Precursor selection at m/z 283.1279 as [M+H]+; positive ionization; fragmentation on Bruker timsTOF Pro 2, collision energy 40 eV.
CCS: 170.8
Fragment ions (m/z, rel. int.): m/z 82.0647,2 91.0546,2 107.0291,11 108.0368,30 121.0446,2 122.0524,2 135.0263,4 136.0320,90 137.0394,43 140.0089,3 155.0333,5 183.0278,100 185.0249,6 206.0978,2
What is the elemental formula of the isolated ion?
C14H20FN2OS+
Fragment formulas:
183.0278 C9H8FOS+, 137.0394 C8H6FO+, 136.0320 C8H5FO+, 108.0368 C7H5F+, 107.0291 C7H4F+
Write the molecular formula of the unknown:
C14H19FN2OS
Which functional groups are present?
amide; primary amine; thioether; benzene ring; pyrrolidine; aryl fluoride
Which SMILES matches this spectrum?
CSCc1cc(C(=O)N2CCC(CN)C2)ccc1F
Compound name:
1-(1-{4-fluoro-3-[(methylsulfanyl)methyl]benzoyl}pyrrolidin-3-yl)methanamine
